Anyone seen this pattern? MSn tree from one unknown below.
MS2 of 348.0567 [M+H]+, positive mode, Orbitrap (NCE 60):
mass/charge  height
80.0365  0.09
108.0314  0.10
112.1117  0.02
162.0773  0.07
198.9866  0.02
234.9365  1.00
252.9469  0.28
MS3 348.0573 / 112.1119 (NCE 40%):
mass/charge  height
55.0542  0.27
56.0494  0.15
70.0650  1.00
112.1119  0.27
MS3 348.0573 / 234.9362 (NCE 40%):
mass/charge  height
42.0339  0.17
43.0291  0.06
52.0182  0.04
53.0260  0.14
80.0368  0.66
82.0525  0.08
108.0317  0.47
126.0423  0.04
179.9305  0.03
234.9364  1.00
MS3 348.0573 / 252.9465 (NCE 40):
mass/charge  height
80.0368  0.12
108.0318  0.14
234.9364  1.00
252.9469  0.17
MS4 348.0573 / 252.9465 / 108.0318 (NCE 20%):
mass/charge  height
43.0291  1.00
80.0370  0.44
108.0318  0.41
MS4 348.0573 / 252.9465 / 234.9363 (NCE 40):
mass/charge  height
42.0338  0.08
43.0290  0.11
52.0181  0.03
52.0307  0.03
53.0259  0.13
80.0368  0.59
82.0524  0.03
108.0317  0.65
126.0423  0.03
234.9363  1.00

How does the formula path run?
C12H19IN3O+, minus C5H5IN2O gives C7H14N+
C12H19IN3O+, minus C7H15N gives C5H4IN2O+
Formula	C12H18IN3O
Smiles	CC1CC(C)CN(C(=O)c2nn(C)cc2I)C1
